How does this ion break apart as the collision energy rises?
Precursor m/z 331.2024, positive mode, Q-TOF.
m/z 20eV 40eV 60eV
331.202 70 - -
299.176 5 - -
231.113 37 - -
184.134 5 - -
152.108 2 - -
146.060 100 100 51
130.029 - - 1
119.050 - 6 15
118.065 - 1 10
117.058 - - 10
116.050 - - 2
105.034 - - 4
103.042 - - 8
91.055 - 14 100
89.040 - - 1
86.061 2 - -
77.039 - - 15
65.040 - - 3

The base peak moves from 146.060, C9H8NO+, at the lowest energy to 91.055, C7H7+, at the highest.
Adduct	[M+H]+
Fragments	231.113 C13H15N2O2+, 146.060 C9H8NO+, 119.050 C8H7O+, 118.065 C8H8N+, 91.055 C7H7+, 77.039 C6H5+
Formula	C19H26N2O3
Smiles	COc1ccc(CN2CCOCC2C2CCCC2OC)cc1C#N
Name	2-methoxy-5-{[3-(2-methoxycyclopentyl)morpholin-4-yl]methyl}benzonitrile
